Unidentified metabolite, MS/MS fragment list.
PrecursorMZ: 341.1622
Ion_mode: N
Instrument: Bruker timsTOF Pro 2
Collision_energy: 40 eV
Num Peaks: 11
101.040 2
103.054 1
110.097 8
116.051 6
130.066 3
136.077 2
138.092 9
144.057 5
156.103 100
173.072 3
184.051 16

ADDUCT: [M-H]-
PRECURSOR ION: C18H21N4O3-
FORMULA: C18H22N4O3
GROUPS: carboxylic acid, amide, benzene ring, piperidine
SMILES: c1ccccc1-c1cn(CC(=O)N2CCCCC2CCC(=O)O)nn1
